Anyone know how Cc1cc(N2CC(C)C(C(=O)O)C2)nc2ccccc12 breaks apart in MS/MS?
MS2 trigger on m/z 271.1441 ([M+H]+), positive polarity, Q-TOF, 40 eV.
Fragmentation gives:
dominant: 142.066 / 171.092 / 225.139 / 235.123 / 253.134 / 271.144
intermediate: 185.072
